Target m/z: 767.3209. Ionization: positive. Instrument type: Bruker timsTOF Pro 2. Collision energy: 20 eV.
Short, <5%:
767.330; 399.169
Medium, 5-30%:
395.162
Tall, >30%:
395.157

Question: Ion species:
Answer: [2M+Na]+
Question: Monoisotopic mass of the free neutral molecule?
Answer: 372.1661
Question: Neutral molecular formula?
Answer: C18H23F3N2O3
